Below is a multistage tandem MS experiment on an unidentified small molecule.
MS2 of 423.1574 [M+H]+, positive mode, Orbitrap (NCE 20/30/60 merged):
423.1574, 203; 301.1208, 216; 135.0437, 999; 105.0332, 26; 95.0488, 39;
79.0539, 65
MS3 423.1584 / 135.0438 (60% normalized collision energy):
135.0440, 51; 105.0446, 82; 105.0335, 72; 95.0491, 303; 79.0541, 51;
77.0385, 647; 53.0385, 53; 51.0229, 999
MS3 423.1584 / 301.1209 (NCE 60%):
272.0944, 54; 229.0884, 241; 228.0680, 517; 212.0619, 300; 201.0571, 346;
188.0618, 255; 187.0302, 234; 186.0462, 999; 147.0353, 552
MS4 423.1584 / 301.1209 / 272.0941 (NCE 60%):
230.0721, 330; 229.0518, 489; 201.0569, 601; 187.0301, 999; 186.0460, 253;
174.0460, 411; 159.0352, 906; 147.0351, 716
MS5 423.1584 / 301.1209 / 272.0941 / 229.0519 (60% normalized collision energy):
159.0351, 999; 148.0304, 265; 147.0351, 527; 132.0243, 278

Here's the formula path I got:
C21H20FN6O3+, minus C13H13FN6O gives C8H7O2+
C21H20FN6O3+, minus C7H6O2 gives C14H14FN6O+, minus CH3N gives C13H11FN5O+, minus C2H5N gives C11H6FN4O+
State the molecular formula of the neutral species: C21H19FN6O3. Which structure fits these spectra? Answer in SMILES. C(CO)Nc1nc(NCc2ccc3c(c2)OCO3)nc2c1cnn2-c1ccc(F)cc1.
